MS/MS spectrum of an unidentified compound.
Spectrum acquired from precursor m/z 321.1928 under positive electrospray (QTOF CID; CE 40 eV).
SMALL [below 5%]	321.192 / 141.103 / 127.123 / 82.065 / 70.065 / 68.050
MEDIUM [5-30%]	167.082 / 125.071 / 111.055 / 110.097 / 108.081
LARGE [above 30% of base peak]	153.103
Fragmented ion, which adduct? [M+H]+. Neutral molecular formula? C16H24N4O3. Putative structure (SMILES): C1CC1N1CCC(NC(=O)C(=O)Nc2cc(C(C)(C)C)on2)C1. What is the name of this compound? N-(5-tert-butyl-1,2-oxazol-3-yl)-N'-(1-cyclopropylpyrrolidin-3-yl)ethanediamide.
